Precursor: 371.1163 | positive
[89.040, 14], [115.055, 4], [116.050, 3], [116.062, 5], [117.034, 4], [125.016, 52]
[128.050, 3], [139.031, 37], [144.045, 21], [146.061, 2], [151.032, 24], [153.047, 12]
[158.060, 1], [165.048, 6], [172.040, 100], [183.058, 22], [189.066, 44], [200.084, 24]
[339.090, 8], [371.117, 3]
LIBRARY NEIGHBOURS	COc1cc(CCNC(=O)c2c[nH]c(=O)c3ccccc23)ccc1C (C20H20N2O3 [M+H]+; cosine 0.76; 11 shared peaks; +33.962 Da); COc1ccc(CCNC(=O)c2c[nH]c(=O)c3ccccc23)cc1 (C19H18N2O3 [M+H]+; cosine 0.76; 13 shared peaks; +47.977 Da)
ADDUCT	[M+H]+
FORMULA	C20H19ClN2O3
DIAGNOSTIC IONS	125.016 = chlorobenzyl
SMILES	COCCC(NC(=O)c1c[nH]c(=O)c2ccccc12)c1ccc(Cl)cc1
NAME	N-[1-(4-chlorophenyl)-3-methoxypropyl]-1-oxo-1,2-dihydroisoquinoline-4-carboxamide
INSTRUMENT	Bruker timsTOF Pro 2
COLLISION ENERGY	20/40/60 eV combined
CCS	186.0
